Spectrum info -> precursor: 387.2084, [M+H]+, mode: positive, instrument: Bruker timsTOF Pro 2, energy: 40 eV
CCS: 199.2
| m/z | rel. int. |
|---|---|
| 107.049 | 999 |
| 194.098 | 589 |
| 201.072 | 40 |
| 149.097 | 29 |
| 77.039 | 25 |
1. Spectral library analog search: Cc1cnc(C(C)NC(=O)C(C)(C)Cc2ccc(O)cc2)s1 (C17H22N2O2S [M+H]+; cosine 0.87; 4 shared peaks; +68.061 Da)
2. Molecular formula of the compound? C22H27FN2O3
3. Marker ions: 107.049 = hydroxybenzyl, 77.039 = phenyl
4. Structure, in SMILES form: CC(C)Oc1ccc(CNC(=O)C(c2ccccc2F)N2CCOCC2)cc1
